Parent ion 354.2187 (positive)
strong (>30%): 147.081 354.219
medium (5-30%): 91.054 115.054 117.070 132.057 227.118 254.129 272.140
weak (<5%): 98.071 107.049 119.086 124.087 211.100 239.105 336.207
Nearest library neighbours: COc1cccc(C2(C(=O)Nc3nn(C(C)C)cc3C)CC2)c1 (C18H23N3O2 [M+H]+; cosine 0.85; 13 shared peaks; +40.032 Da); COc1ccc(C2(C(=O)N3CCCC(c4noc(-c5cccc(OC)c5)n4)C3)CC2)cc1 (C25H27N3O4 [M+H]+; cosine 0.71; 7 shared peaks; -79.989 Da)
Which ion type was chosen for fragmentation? [M+H]+
Possible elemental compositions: C11H28FN9OS (-2.1 ppm), C21H27N3O2 (+3.1 ppm), C16H27F4N3O (+6.8 ppm); 30 CHNOPSFCl formulas within 10 ppm
Neutral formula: C21H27N3O2
Identify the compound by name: N-(1-cyclohexyl-5-methyl-1H-pyrazol-3-yl)-1-(3-methoxyphenyl)cyclopropane-1-carboxamide
Translate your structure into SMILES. COc1cccc(C2(C(=O)Nc3cc(C)n(C4CCCCC4)n3)CC2)c1
Which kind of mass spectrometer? Bruker timsTOF Pro 2
Energy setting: 20/40/60 eV combined
Collision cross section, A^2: 196.5
